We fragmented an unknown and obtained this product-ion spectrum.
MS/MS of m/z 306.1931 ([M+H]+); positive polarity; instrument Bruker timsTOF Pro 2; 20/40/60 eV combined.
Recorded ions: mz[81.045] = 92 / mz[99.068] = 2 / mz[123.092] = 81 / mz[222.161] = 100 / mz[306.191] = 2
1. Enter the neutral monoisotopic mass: 305.1852
2. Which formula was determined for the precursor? C15H24N5O2+
3. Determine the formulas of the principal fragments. 222.161 C12H20N3O+, 123.092 C7H11N2+, 81.045 C4H5N2+
4. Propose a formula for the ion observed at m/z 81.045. C4H5N2+
5. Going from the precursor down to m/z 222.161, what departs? C3H4N2O
6. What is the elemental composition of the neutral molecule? C15H23N5O2
7. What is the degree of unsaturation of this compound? 7
8. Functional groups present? tertiary amine; morpholine; pyrazole
9. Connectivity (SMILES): o1nc(C)nc1C1C(C)OCCN1Cc1ccn(C(C)C)n1
10. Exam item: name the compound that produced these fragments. (2R,3S)-2-methyl-3-(3-methyl-1,2,4-oxadiazol-5-yl)-4-{[1-(propan-2-yl)-1H-pyrazol-3-yl]methyl}morpholine
